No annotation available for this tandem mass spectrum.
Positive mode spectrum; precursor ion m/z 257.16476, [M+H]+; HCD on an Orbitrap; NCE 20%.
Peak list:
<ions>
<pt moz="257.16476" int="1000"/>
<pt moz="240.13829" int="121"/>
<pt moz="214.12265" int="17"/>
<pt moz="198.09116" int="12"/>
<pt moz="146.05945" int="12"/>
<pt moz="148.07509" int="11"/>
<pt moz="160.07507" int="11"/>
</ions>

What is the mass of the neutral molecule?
256.1576
Fragment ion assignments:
240.13829 C16H18NO+
Composition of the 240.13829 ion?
C16H18NO+
Losses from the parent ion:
H3N (ammonia) to 240.13829
Which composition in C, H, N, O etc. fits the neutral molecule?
C16H20N2O
Unsaturation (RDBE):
8
Structural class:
Organoheterocyclic compounds > Phenanthrolines
What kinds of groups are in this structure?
secondary amine, pyridine, piperidine
Candidate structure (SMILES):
CC1=CC2Cc3[nH]c(=O)ccc3C3(C1)NCCCC23
Can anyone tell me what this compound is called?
huperzine b
Typical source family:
Lycopodiaceae
